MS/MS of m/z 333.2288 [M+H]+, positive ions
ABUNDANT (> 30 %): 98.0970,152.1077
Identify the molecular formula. C18H28N4O2. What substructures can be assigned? amide, lactam, piperidine, pyrazole. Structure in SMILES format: CCN1CC(C(=O)N2CCCCC2Cn2nc(C)cc2C)CC1=O. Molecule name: 4-{2-[(3,5-dimethyl-1H-pyrazol-1-yl)methyl]piperidine-1-carbonyl}-1-ethylpyrrolidin-2-one. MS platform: Bruker timsTOF Pro 2. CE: 60 eV. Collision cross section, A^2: 176.9.
